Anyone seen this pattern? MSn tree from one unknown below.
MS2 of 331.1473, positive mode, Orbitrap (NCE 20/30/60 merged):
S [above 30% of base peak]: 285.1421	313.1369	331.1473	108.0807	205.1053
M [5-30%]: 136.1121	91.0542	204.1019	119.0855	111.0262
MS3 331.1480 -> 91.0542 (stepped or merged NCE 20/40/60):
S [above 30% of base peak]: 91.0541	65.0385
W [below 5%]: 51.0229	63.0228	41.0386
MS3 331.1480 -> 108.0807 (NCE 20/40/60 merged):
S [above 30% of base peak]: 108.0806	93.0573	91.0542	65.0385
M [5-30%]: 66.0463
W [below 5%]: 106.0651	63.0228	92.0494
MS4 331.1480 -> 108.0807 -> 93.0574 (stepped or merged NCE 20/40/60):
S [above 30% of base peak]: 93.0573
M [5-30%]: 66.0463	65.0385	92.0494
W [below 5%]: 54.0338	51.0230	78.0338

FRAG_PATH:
C18H23N2O2S+ -(C11H16N2O2S)-> C7H7+
C18H23N2O2S+ -(C11H13NO2S)-> C7H10N+ -(CH3)-> C6H7N+
{"adduct": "[M+H]+", "formula": "C18H22N2O2S", "class": "Aniline and substituted anilines", "name": "5-Methyl-3-propyl-5-(2-p-tolylamino-thiazol-4-yl)-dihydro-furan-2-one", "smiles": "CCCC1CC(C)(c2csc(Nc3ccc(C)cc3)n2)OC1=O"}
